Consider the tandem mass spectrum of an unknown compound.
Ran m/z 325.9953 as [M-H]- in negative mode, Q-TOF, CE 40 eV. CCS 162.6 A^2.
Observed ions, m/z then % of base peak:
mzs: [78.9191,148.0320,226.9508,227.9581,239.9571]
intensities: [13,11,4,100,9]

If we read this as [M-H]-, the neutral should be 325.9953 + 1.0073 = 327.0026 Da.
Allowing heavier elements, C12H11BrFN3O2 fits at +2.2 ppm (RDBE 8).
Sub-formulas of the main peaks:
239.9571 C8H4BrFN3-, loss of C4H6O2
227.9581 C7H4BrFN3-, loss of C5H6O2
148.0320 C7H3FN3-, loss of C5H7BrO2
78.9191 Br-, loss of C12H10FN3O2; bromide
Assigned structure c12cc(F)c(Br)cc1nc(NC(=O)CC1COC1)[nH]2; molecular formula C12H11BrFN3O2.
